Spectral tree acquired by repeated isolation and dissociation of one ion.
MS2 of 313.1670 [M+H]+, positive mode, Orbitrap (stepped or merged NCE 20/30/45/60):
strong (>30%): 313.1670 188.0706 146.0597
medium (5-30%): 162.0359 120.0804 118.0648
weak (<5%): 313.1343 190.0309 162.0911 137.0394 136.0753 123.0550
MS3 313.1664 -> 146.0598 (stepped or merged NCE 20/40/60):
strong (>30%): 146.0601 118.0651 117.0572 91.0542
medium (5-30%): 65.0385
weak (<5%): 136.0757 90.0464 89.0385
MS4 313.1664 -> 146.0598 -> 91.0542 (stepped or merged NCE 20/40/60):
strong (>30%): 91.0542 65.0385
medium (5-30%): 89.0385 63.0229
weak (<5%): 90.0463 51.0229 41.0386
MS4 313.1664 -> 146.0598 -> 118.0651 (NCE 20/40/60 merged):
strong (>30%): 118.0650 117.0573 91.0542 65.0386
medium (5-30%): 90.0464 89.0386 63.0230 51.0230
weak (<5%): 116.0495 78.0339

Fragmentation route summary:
C17H21N4O2+ -(C8H13N3O)-> C9H8NO+ -(C2HNO)-> C7H7+
C17H21N4O2+ -(C8H13N3O)-> C9H8NO+ -(CO)-> C8H8N+
Formula	C17H20N4O2
Smiles	CCc1nn(C)cc1NC(=O)c1ccc2c(c1)CCN2C(C)=O
